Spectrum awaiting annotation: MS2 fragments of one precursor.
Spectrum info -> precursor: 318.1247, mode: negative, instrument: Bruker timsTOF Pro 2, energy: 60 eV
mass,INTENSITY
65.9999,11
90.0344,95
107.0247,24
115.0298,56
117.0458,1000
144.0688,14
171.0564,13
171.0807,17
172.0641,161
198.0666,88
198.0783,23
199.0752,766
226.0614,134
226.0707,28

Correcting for [M-H]-, the parent compound comes out at 318.1247 + 1.0073 = 319.1320 Da.
Elemental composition C19H17N3O2 (-0.3 ppm, RDBE 13), picked from 44 formulas within 10 ppm.
Assign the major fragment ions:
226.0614 C12H8N3O2-, loss of toluene (C7H8)
198.0666 C11H8N3O-, loss of C8H8O
172.0641 C10H8N2O-, loss of C9H8NO
90.0344 C6H4N-, loss of C13H12N2O2
The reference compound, C(=O)(Cc1ccccc1)Nc1ccc(-c2nc(C)cc(=O)[nH]2)cc1, has the formula C19H17N3O2.
